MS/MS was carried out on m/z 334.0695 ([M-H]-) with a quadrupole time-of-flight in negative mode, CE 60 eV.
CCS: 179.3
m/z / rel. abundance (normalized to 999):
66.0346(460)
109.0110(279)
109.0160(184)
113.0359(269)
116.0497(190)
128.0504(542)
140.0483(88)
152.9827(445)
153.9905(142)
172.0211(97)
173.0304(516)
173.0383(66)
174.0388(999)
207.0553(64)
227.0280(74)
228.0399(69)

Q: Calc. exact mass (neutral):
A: 335.0762
Q: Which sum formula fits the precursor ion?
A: C15H16N3O2S2-
Q: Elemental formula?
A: C15H17N3O2S2
Q: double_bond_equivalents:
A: 9
Q: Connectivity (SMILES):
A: CNC(=O)CNC(=O)c1c(-n2cccc2)sc2c1CCSC2
Q: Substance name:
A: N-methyl-2-{[2-(1H-pyrrol-1-yl)-4H,5H,7H-thieno[2,3-c]thiopyran-3-yl]formamido}acetamide
